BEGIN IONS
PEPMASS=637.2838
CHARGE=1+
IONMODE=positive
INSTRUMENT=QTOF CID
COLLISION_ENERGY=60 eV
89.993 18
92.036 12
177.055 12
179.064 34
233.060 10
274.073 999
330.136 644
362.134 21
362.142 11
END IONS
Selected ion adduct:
[2M+Na]+
Composition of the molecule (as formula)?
C14H21N5OS
Major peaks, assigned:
330.136 C14H21N5NaOS+; 274.073 C10H13N5NaOS+
Substructures:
amide, thiazole
Give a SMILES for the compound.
CCc1cnc(CN(C)C(=O)c2cn(C(C)(C)C)nn2)s1
